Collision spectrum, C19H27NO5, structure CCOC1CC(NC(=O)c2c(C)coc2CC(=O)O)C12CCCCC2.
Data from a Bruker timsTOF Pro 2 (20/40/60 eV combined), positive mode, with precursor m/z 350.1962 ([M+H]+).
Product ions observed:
msms:
  77.039: 7  # C6H5+
  79.054: 15  # C6H7+
  93.034: 7  # C6H5O+
  93.070: 16  # C7H9+
  95.086: 8  # C7H11+
  121.029: 19  # C7H5O2+
  121.102: 28  # C9H13+
  123.044: 8  # C7H7O2+
  138.128: 27  # C9H16N+
  139.040: 100  # C7H7O3+
  166.050: 6  # C8H8NO3+
  167.035: 16  # C8H7O4+
  167.144: 11  # C11H19O+
  184.170: 16  # C11H22NO+
  332.186: 16  # C19H26NO4+
  350.197: 50  # C19H28NO5+
CCS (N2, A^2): 181.7
